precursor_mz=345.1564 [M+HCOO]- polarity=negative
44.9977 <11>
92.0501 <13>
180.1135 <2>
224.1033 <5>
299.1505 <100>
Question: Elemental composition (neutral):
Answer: C16H20N4O2
Question: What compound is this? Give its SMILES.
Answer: O=C(Nc1ccccc1)Nc1cnn(CC2CCOCC2)c1
Question: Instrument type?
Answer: Orbitrap ID-X
Question: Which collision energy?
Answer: NCE 15%
